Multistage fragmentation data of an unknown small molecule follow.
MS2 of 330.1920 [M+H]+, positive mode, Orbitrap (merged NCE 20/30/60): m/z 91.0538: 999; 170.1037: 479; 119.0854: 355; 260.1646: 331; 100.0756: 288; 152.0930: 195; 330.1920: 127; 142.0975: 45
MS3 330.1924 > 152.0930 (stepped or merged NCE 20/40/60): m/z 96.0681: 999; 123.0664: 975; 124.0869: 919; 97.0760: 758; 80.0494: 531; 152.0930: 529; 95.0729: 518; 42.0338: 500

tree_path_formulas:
C17H24N5O2+ -(C11H14O2)-> C6H10N5+
Formula	C17H23N5O2
Smiles	CCC(CC(=O)N1CCC(O)(c2nn[nH]n2)CC1)c1ccccc1
